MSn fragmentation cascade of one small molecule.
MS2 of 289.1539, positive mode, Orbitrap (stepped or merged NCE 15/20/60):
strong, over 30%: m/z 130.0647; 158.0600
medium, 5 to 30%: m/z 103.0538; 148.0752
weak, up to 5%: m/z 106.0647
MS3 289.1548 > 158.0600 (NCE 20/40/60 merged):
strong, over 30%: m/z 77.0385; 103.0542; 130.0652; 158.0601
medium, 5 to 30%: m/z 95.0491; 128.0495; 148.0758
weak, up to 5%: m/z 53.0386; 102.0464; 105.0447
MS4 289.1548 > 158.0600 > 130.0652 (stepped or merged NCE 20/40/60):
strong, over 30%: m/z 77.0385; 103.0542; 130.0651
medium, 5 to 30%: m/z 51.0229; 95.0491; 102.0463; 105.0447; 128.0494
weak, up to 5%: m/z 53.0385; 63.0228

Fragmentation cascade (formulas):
C16H21N2O3+ -(C6H13NO2)-> C10H8NO+ -(CO)-> C9H8N+
ADDUCT: [M+H]+
FORMULA: C16H20N2O3
SMILES: OC(=O)C(CC(C)C)NC(=O)c1ccc2ccn(C)c2c1
